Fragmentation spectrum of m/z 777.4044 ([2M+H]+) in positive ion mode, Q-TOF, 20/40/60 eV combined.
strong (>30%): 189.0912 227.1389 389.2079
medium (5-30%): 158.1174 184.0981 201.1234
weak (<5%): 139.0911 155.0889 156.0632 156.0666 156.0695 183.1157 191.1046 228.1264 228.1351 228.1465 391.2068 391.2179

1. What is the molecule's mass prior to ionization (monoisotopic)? 388.1998
2. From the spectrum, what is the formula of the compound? C21H28N2O5
3. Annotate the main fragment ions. 389.2079 C21H29N2O5+, 227.1389 C11H19N2O3+, 201.1234 C9H17N2O3+, 189.0912 C12H13O2+, 184.0981 C9H14NO3+, 158.1174 C8H16NO2+
4. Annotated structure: c1ccc2cc(C(C)NC(=O)N3CCOC4(CCOCC4)C3)oc2c1OCC
